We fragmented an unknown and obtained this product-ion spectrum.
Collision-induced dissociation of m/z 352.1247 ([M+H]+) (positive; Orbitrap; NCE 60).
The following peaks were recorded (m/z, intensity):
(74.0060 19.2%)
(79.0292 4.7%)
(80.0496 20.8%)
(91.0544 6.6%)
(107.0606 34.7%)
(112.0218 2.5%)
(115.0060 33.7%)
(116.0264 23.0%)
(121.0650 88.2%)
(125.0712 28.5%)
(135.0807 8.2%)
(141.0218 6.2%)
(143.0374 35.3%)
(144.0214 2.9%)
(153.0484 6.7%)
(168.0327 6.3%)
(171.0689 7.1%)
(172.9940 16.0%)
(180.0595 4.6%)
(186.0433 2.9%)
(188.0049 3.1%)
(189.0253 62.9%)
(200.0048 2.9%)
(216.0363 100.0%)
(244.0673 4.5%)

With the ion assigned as [M+H]+, the free molecule has mass 352.1247 - 1.0073 = 351.1174.
Got 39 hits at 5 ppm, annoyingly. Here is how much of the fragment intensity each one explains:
C17H22ClN3OS +0.6 ppm, 100%
C16H22N3O2PS +1.1 ppm, 100%
C13H23FN3O3PS -2.1 ppm, 100%
C14H23ClFN3O2S -2.6 ppm, 100%
Equal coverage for C17H22ClN3OS and C16H22N3O2PS in the MS/MS; the formula we report is C17H22ClN3OS (+0.6 ppm, RDBE 8).
Candidate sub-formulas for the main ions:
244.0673 C10H15ClN3S+, loss of C7H8O
216.0363 C8H11ClN3S+, loss of C9H12O
180.0595 C8H10N3S+, loss of C9H13ClO
172.9940 C6H6ClN2S+, loss of C11H17NO
121.0650 C8H9O+, loss of C9H14ClN3S; methoxybenzyl
91.0544 C7H7+, loss of C10H16ClN3OS; benzyl/tropylium
ID: CCN(CC)c1nc(SC)nc(Cl)c1Cc1ccc(OC)cc1  FORMULA: C17H22ClN3OS
